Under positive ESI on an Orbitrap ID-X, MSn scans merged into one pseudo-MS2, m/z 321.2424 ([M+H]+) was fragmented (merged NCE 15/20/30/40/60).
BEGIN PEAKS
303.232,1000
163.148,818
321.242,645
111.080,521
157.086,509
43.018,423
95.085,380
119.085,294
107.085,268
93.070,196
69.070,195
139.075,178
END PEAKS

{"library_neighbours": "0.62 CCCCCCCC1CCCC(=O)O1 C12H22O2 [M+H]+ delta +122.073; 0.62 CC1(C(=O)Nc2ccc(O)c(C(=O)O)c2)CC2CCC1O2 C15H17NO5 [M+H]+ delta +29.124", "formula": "C20H32O3", "fragments": "303.232 C20H31O2+; 163.148 C12H19+; 157.086 C8H13O3+; 119.085 C9H11+; 111.080 C7H11O+; 107.085 C8H11+; 95.085 C7H11+; 43.018 C2H3O+", "diagnostic_ions": "69.070 = prenyl cation", "name": "Grindelic acid", "smiles": "CC1=CCC2C(C)(C)CCCC2(C)C12CCC(C)(CC(=O)O)O2", "main_family": "Asteraceae"}
